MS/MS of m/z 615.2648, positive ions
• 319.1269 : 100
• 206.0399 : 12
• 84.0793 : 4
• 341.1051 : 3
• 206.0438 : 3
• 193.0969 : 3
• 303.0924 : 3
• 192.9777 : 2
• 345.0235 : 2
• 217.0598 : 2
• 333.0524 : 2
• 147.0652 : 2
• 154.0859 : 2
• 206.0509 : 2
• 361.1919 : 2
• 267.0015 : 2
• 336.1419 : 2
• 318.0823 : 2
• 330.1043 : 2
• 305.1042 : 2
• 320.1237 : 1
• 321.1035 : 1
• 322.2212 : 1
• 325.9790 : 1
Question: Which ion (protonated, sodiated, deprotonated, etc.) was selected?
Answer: [2M+Na]+
Question: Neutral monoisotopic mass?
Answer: 296.1372
Question: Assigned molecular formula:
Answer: C14H20N2O5
Question: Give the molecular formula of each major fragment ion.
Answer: 319.1269 C14H20N2NaO5+; 84.0793 C5H10N+
Question: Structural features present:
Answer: carboxylic acid, amide, furan
Question: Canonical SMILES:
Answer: CCCC(CNC(=O)C(C)NC(=O)c1ccco1)C(=O)O
Question: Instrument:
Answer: Bruker timsTOF Pro 2
Question: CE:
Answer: 60 eV
Question: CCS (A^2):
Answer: 240.1
